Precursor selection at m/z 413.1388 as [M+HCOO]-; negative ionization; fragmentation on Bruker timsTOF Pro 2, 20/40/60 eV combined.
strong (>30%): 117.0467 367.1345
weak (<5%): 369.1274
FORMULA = C20H21ClN4O
PRECURSOR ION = C21H22ClN4O3-
FRAGMENTS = 367.1345 C20H20ClN4O-; 117.0467 C7H5N2-
SMILES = O=C(NC1CCN(Cc2ccc(Cl)cc2)CC1)c1ccc2nccn2c1
